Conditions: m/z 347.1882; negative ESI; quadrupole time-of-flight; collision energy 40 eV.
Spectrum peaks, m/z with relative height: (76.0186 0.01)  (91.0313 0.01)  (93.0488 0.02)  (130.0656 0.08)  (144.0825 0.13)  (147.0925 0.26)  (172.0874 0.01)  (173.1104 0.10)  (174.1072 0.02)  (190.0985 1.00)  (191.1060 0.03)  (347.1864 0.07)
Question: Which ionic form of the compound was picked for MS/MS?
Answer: [M-H]-
Question: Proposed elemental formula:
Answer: C21H24N4O
Question: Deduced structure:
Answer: Cc1cccc2c(CCNC(=O)c3ccc(NCC4CC4)nc3)c[nH]c12
